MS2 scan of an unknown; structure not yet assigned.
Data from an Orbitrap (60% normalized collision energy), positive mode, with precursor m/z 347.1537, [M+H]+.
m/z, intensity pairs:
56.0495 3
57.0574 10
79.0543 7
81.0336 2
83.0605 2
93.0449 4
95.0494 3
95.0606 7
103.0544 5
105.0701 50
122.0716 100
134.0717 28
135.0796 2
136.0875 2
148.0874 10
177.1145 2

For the [M+H]+ case the neutral comes to 347.1537 - 1.0073 = 346.1464 Da.
A 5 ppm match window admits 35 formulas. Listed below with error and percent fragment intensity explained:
C17H22N4O2S +0.2 ppm, 100%
C14H20F2N4O4 +3.4 ppm, 100%
C12H17F3N8O -3.8 ppm, 100%
Explained-intensity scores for C17H22N4O2S and C14H20F2N4O4 are indistinguishable; the molecular formula is C17H22N4O2S (+0.2 ppm, RDBE 9).
Given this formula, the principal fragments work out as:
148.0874 C8H10N3+, loss of C9H13NO2S
134.0717 C7H8N3+, loss of C10H15NO2S
122.0716 C6H8N3+, loss of C11H15NO2S
105.0701 C8H9+, loss of C9H14N4O2S
103.0544 C8H7+, loss of C9H16N4O2S
95.0606 C5H7N2+, loss of C12H16N2O2S
93.0449 C5H5N2+, loss of C12H18N2O2S
79.0543 C6H7+, loss of C11H16N4O2S
57.0574 C3H7N+, loss of C14H16N3O2S
Each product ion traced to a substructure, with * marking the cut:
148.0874 *C1CN(c2ccc(C)nn2)C1
105.0701 *CCc1ccccc1
103.0544 *CCc1ccccc1
95.0606 *c1ccc(C)nn1
Compound: N-methyl-N-[1-(6-methylpyridazin-3-yl)azetidin-3-yl]-2-phenylethane-1-sulfonamide. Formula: C17H22N4O2S. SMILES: Cc1ccc(N2CC(N(C)S(=O)(=O)CCc3ccccc3)C2)nn1.
